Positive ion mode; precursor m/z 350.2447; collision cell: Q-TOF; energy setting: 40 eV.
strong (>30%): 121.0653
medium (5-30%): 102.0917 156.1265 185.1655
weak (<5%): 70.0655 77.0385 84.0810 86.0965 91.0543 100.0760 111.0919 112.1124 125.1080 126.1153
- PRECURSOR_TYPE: [M+H]+
- Possible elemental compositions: C16H32FN3O4 (-0.7 ppm), C19H31N3O3 (+2.5 ppm), C17H33F2N3S (+3.1 ppm), C19H34ClF2N (+7.6 ppm); 17 CHNOPSFCl formulas within 10 ppm
- Formula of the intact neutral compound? C19H31N3O3
- What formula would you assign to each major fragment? 185.1655 C10H21N2O+, 156.1265 C8H16N2O+, 121.0653 C8H9O+, 112.1124 C7H14N+, 111.0919 C6H11N2+, 102.0917 C5H12NO+, 100.0760 C5H10NO+, 84.0810 C5H10N+
- Are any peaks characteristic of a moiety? 121.0653 = methoxybenzyl; 91.0543 = benzyl/tropylium
- Which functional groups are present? amide; alcohol; methoxy; tertiary amine; benzene ring; piperazine
- Molecule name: 2-[3-ethyl-4-(2-hydroxypropyl)piperazin-1-yl]-N-[(4-methoxyphenyl)methyl]acetamide
- Compound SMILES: CCC1CN(CC(=O)NCc2ccc(OC)cc2)CCN1CC(C)O
